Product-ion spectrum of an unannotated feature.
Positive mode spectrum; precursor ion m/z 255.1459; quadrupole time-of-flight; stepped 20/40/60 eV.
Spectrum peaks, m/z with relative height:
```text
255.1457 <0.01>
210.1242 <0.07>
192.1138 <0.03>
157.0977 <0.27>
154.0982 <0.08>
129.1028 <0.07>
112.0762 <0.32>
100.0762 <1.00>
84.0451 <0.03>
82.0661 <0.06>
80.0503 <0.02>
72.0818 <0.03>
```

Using [M+H]+, the arithmetic 255.1459 - 1.0073 gives 254.1386 Da for M.
Within 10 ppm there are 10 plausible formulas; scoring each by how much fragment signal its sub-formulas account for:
C8H19FN4O4 -1.6 ppm, 54%
C11H18N4O3 +2.9 ppm, 95%
C9H23N2O4P -3.6 ppm, 55%
C6H19ClN8O +6.3 ppm, 58%
C10H22O7 +8.1 ppm, 0%
Only C11H18N4O3 explains m/z 154.0982, assigning it to C7H12N3O+; C6H19ClN8O does not.
The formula C11H18N4O3 best accounts for the observed fragments, at +2.9 ppm and RDBE 5.
Product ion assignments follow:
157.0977 C7H13N2O2+, loss of C4H6N2O
154.0982 C7H12N3O+, loss of C4H7NO2
129.1028 C6H13N2O+, loss of C5H6N2O2
112.0762 C6H10NO+, loss of C5H9N3O2
100.0762 C5H10NO+, loss of C6H9N3O2; methylene-morpholinium
Q: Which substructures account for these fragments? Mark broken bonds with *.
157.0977 *CN1CCOC(C)C1C(N)=O
154.0982 *CCN(*)Cc1noc(CC)n1
112.0762 *CN1CCOC(C)C1*
100.0762 *C1C(C)OCCN1*
This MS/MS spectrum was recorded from CCc1nc(CN2CCOC(C)C2C(N)=O)no1, which has the formula C11H18N4O3.
Because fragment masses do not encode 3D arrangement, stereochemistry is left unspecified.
